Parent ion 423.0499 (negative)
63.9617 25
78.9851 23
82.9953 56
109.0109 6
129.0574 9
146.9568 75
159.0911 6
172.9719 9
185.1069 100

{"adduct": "[M-H]-", "formula": "C18H20N2O4S3", "fragments": "185.1069 C12H13N2-; 146.9568 C4H3O2S2-; 129.0574 C9H7N-; 82.9953 C4H3S-; 78.9851 CH3O2S-; 63.9617 O2S-", "rdbe": "10", "smiles": "O=S1(=O)CC(NCCc2c[nH]c3ccccc23)C(S(=O)(=O)c2cccs2)C1", "instrument": "Orbitrap ID-X", "collision_energy": "merged NCE 20/30/60"}
